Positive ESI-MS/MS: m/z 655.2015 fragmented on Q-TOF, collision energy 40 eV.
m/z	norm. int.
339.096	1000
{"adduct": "[2M+Na]+", "neutral_mass": "316.1059", "formula": "C16H16N2O5", "rdbe": "10"}
